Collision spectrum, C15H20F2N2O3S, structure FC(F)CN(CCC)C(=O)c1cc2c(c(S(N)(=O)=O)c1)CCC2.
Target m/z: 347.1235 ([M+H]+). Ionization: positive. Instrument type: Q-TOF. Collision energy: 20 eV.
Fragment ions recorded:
Ion m/z:
143.050; 224.038; 224.089; 266.135; 330.097; 347.124
intensity:
5; 7; 3; 85; 5; 100
